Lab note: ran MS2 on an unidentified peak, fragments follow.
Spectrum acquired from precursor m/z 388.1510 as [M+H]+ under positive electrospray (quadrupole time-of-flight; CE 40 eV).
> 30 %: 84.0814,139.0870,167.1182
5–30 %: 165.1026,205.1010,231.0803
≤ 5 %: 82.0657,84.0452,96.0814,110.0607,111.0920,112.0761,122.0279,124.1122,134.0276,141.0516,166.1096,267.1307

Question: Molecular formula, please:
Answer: C17H23F2N3O3S
Question: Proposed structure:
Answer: O=C(NCCc1cc(F)ccc1F)N1CCCC(N2CCCS2(=O)=O)C1
Question: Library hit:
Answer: N-[2-(2,5-difluorophenyl)ethyl]-3-(1,1-dioxo-1lambda6,2-thiazolidin-2-yl)piperidine-1-carboxamide
